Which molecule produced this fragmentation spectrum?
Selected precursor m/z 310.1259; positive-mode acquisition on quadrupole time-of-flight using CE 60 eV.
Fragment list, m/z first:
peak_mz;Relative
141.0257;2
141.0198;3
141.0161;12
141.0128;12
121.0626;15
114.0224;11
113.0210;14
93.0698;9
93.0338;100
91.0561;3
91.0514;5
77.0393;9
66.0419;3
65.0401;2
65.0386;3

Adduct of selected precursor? [M+H]+
Give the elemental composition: C16H17F2NO3
Elucidated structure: COC(=O)C1C2CCC(C2)C1NC(=O)c1cccc(F)c1F
